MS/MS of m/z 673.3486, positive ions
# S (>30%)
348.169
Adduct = [2M+Na]+
Formula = C19H23N3O2
Fragments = 348.169 C19H23N3NaO2+
Instrument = Bruker timsTOF Pro 2
Collision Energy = 20 eV
Ccs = 261.2
